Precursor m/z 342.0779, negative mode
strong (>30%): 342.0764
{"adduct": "[M-H]-", "neutral_mass": "343.0854", "formula": "C16H16F3NO2S", "instrument": "Orbitrap ID-X", "collision_energy": "20% (normalized)"}
